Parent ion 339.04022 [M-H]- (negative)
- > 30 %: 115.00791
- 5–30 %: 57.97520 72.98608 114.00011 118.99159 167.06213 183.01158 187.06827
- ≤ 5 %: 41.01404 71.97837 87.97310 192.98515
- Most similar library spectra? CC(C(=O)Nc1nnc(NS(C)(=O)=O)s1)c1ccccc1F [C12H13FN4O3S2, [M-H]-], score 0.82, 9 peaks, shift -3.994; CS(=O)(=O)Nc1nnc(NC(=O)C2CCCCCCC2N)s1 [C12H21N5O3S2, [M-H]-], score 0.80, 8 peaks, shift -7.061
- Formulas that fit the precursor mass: C10H14F2N4O3S2 (-0.1 ppm), C16H12F3O3P (-0.4 ppm), C10H20ClF2O4PS (-0.5 ppm), C17H12ClF3O2 (-0.9 ppm), C8H19F2N2O4PS2 (-5.0 ppm); 66 CHNOPSFCl formulas within 5 ppm
- Candidate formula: C10H14F2N4O3S2
- Canonical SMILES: CS(=O)(=O)Nc1nnc(NC(=O)C2CCCC(F)(F)C2)s1
- Instrument: Orbitrap ID-X
- CE: 60% (normalized)
